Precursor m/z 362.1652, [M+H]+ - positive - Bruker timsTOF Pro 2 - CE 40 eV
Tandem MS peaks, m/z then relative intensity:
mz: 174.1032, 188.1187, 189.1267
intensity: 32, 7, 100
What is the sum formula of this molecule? C17H23N5O2S
Q: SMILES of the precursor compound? c1c(S(=O)(=O)Nc2ccc3[nH]c(C(C)(C)C)nc3c2)ncn1CCC
What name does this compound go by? N-(2-tert-butyl-1H-1,3-benzodiazol-5-yl)-1-propyl-1H-imidazole-4-sulfonamide
